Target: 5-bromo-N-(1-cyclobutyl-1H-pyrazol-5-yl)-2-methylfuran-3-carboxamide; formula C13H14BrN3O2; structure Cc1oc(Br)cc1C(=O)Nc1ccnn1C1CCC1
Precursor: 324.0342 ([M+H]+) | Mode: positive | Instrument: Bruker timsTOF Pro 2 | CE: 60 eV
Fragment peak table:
  82.0414   13% <C3H4N3+>
  110.0355   29% <C4H4N3O+>
  116.9339   58% <C3H2Br+>
  122.0369   6% <C5H4N3O+>
  130.9504   14% <C4H4Br+>
  132.9668   4% <C4H6Br+>
  144.0564   6% <C8H6N3+>
  158.9457   15% <C5H4BrO+>
  162.0673   10% <C8H8N3O+>
  186.9395   100% <C6H4BrO2+>
  251.9757   5%
CCS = 168.8
